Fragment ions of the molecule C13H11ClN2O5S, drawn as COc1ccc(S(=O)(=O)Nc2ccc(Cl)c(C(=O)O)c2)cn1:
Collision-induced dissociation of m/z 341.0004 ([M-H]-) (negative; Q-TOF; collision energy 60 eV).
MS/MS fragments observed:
76.0193 17
89.0269 15
92.0144 20
93.0234 15
94.0301 35
108.0089 14
108.0457 100
123.9955 14
125.0029 27
126.0115 95
132.0323 52
140.9890 37
172.0083 40
181.0413 26
182.0490 73
217.0180 23
Collision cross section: 172.9
